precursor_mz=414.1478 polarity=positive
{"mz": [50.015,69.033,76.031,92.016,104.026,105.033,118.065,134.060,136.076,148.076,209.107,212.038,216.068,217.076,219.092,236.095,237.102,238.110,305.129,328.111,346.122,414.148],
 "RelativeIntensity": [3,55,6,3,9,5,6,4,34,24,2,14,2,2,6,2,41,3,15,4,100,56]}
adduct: [M+H]+
neutral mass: 413.1409
candidate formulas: C21H23N3O4S (-1.0 ppm), C22H24FN3S2 (+2.3 ppm), C17H16F5N7 (+4.3 ppm), C14H28N3O7PS (+4.8 ppm); 88 CHNOPSFCl formulas within 5 ppm
formula: C21H23N3O4S
fragments: 346.122 C17H20N3O3S+; 305.129 C19H17N2O2+; 237.102 C15H13N2O+; 212.038 C9H10NO3S+; 148.076 C9H10NO+; 118.065 C8H8N+; 104.026 C7H4O+; 69.033 C4H5O+
rdbe: 12
smiles: CN(C)S(=O)(=O)c1ccc(C(=O)Nc2ccc3c(c2)N(C(=O)C2CC2)CC3)cc1
instrument: Orbitrap ID-X, MSn scans merged into one pseudo-MS2
collision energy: stepped or merged NCE 20/30/40/60
